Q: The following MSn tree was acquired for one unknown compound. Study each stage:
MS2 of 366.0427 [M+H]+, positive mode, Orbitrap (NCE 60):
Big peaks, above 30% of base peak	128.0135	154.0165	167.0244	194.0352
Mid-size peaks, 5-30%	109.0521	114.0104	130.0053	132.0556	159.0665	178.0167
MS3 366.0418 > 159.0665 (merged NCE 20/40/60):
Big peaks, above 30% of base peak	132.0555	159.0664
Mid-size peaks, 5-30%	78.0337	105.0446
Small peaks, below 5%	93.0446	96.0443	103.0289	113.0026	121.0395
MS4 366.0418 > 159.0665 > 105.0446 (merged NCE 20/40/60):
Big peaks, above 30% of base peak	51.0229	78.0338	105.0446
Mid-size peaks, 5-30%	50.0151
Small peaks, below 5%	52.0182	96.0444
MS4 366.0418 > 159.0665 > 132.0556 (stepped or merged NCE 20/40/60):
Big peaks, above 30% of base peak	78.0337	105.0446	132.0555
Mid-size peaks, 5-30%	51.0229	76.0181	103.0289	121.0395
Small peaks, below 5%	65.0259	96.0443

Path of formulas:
C14H13ClN5O3S+ -(C6H6ClNO3S)-> C8H7N4+ -(C2H2N2)-> C6H5N2+
C14H13ClN5O3S+ -(C6H6ClNO3S)-> C8H7N4+ -(CHN)-> C7H6N3+
What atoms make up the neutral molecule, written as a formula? C14H12ClN5O3S. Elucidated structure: COc1cncc(S(=O)(=O)Nc2ccn(-c3ncccc3Cl)n2)c1.
